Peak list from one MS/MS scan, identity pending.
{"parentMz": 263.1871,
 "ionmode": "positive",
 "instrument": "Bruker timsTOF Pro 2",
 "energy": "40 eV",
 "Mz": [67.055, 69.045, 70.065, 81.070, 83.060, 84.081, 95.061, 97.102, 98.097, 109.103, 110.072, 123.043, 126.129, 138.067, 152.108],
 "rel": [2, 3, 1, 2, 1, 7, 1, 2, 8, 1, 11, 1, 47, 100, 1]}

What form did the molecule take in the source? [M+H]+
Based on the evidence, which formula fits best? C14H22N4O
SMILES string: Cc1cc(NC(=O)N2CCC3(CCC3)CC2)nn1C
